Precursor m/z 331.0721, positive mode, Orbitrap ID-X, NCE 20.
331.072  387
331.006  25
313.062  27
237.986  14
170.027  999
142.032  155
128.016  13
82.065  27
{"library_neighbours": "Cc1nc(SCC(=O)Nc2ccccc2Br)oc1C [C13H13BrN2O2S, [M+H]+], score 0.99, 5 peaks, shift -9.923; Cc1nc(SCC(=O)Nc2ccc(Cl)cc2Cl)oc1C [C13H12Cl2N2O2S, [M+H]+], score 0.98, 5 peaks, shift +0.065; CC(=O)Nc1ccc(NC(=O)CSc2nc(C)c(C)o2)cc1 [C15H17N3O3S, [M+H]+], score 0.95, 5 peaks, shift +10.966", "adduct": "[M+H]+", "formula": "C14H13F3N2O2S", "fragments": "170.027 C7H8NO2S+, 142.032 C6H8NOS+", "rdbe": "8", "smiles": "Cc1nc(SCC(=O)Nc2cccc(C(F)(F)F)c2)oc1C", "name": "2-[(4,5-dimethyl-1,3-oxazol-2-yl)sulfanyl]-N-[3-(trifluoromethyl)phenyl]acetamide"}
